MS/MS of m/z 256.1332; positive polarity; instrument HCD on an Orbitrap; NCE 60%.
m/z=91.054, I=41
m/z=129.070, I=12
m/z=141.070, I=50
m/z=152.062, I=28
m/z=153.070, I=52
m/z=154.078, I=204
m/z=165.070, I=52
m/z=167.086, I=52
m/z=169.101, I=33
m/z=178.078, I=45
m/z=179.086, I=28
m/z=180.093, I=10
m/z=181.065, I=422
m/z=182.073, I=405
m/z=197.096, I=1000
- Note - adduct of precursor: [M+H]+
- Which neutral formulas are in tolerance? C16H17NO2 (0.0 ppm), C7H19FN5O2P (-0.5 ppm), C6H15F2N7O2 (+1.5 ppm); 10 CHNOPSFCl formulas within 5 ppm
- what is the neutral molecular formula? C16H17NO2
- Parent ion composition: C16H18NO2+
- What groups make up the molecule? ester; methoxy; primary amine; benzene ring
- Inferred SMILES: COC(=O)CC(N)c1ccc(-c2ccccc2)cc1
